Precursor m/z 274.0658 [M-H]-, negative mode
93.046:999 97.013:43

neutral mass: 275.0728
formula: C13H13N3O2S
precursor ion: C13H12N3O2S-
fragments: 97.013 C5H5S-, 93.046 C5H5N2-
smiles: c1cc(C)sc1C(=O)NCC(=O)Nc1ccncc1
instrument: Bruker timsTOF Pro 2
collision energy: 60 eV
ccs: 166.9
